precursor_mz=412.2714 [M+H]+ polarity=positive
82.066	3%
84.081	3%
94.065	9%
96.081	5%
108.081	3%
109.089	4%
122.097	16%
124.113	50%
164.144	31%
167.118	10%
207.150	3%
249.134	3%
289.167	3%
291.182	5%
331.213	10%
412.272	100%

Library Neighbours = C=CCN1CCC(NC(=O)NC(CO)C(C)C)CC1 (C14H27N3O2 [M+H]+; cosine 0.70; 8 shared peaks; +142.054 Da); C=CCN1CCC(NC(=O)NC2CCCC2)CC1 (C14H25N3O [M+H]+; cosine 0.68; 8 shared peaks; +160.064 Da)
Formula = C23H33N5O2
Smiles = CC1CN(C2CC2)CC1NC(=O)c1cccc(C(=O)NC2CN(C3CC3)CC2C)n1
Instrument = Bruker timsTOF Pro 2
Collision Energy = 20/40/60 eV combined
Ccs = 210.7
